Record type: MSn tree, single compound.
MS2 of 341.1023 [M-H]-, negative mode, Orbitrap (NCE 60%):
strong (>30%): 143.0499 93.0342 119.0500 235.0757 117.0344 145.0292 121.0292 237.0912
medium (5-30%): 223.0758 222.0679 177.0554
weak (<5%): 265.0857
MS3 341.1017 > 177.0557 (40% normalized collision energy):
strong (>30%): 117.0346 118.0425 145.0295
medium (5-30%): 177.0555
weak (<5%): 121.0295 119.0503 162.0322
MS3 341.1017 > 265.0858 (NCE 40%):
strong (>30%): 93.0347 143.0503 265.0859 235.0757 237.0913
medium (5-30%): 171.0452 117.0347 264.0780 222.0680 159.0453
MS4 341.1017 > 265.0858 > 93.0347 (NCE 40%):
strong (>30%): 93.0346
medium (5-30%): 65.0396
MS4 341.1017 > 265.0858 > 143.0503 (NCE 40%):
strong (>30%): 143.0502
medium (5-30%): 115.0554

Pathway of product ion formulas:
C19H17O6- -(C9H8O3)-> C10H9O3-
C19H17O6- -(C2H4O3)-> C17H13O3- -(C11H8O2)-> C6H5O-
C19H17O6- -(C2H4O3)-> C17H13O3- -(C7H6O2)-> C10H7O-
Empirical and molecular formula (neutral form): C19H18O6
Give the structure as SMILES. COC(=O)C1C(c2ccc(O)cc2)C(C(=O)O)C1c1ccc(O)cc1
